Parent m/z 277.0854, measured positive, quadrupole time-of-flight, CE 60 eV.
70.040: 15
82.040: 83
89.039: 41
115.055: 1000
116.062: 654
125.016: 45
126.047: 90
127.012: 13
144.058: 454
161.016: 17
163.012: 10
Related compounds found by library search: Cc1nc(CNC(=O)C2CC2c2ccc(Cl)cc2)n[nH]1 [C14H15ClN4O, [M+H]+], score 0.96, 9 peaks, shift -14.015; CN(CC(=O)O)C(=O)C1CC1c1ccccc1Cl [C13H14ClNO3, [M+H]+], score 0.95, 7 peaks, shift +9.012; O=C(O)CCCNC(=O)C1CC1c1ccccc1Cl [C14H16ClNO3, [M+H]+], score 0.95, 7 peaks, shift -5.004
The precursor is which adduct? [M+H]+
Which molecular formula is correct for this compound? C13H13ClN4O
Which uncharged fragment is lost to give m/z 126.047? C3H8ClN4O
Known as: 2-(4-chlorophenyl)-N-[(4H-1,2,4-triazol-3-yl)methyl]cyclopropane-1-carboxamide
What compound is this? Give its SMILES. O=C(NCc1nnc[nH]1)C1CC1c1ccc(Cl)cc1
